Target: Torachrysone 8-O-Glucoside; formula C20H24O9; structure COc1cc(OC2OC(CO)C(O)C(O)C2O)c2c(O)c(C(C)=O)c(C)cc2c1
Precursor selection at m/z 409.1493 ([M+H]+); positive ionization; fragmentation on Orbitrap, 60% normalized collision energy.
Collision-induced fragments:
43.0178 <16> [C2H3O+] 69.0333 <12> [C4H5O+] 85.0283 <23> [C4H5O2+] 198.0678 <15> [C13H10O2+] 201.0912 <73> [C13H13O2+] 205.0862 <26> [C12H13O3+] 214.0629 <46> [C13H10O3+] 229.0865 <100> [C14H13O3+]
